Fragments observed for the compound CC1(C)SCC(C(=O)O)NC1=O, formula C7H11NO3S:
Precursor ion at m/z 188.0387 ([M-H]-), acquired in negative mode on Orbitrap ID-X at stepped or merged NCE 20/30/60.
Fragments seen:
> 30 %: 144.048 [C6H10NOS-]
5–30 %: 41.998 [CNO-] / 58.996 [C2H3S-] / 73.012 [C3H5S-] / 129.025 [C5H7NOS-] / 188.038 [C7H10NO3S-]
≤ 5 %: 56.980 [C2HS-] / 75.027 [C3H7S-] / 86.991 [C3H3OS-] / 110.061 [C6H8NO-]
